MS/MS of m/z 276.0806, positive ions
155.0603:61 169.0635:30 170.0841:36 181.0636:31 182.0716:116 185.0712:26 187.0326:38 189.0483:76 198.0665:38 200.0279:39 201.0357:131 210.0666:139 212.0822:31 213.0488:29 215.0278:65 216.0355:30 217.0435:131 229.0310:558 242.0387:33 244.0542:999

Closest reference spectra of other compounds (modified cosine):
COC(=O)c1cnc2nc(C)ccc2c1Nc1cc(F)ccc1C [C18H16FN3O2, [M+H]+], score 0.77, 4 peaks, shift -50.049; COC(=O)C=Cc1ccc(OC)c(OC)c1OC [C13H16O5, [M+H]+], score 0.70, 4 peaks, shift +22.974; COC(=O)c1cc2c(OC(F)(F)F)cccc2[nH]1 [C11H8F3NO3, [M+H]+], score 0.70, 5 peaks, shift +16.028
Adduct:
[M+H]+
So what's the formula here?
C13H13N3O2S
Give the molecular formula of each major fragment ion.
244.0542 C12H10N3OS+; 217.0435 C11H9N2OS+; 215.0278 C11H7N2OS+; 210.0666 C12H8N3O+; 200.0279 C10H6N3S+; 189.0483 C10H9N2S+; 182.0716 C11H8N3+; 155.0603 C10H7N2+
Loss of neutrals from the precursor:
CH4O (methanol) to 244.0542
Assign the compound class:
Organoheterocyclic compounds > Pyridines and derivatives > Bipyridines and oligopyridines
What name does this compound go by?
Collismycin A
Any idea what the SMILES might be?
COc1cc(-c2ccccn2)nc(C=NO)c1SC
Which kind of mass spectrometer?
Orbitrap ID-X
Collision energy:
NCE 60
